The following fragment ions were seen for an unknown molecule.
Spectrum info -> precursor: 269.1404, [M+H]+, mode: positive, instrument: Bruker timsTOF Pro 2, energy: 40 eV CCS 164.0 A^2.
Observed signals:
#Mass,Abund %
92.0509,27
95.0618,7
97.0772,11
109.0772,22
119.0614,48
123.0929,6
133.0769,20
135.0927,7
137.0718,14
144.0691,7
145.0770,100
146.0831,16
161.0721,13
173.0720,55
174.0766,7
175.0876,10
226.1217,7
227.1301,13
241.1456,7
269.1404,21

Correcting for [M+H]+, the parent compound comes out at 269.1404 - 1.0073 = 268.1331 Da.
Considering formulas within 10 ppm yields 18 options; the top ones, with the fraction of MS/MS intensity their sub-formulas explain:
C12H17FN4O2 -1.6 ppm, 74%
C15H16N4O +2.7 ppm, 84%
C13H21N2O2P -3.5 ppm, 72%
Fragment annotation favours C15H16N4O, with a +2.7 ppm error and RDBE of 10.
My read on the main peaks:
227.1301 C13H15N4+, loss of C2H2O
173.0720 C10H9N2O+, loss of C5H8N2
161.0721 C9H9N2O+, loss of C6H8N2
145.0770 C9H9N2+, loss of C6H8N2O
133.0769 C8H9N2+, loss of C7H8N2O
119.0614 C7H7N2+, loss of C8H10N2O
109.0772 C6H9N2+, loss of C9H8N2O
97.0772 C5H9N2+, loss of C10H8N2O
92.0509 C6H6N+, loss of C9H11N3O
Substructures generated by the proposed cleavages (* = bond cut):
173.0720 *Cc1cc(=O)n2cccc(C)c2n1
161.0721 *c1cc(=O)n2cccc(C)c2n1
109.0772 *Cn1cnc(C)c1C
97.0772 *n1cnc(C)c1C
The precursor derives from 2-[(4,5-dimethyl-1H-imidazol-1-yl)methyl]-9-methyl-4H-pyrido[1,2-a]pyrimidin-4-one (C15H16N4O), SMILES Cc1ncn(Cc2cc(=O)n3cccc(C)c3n2)c1C.
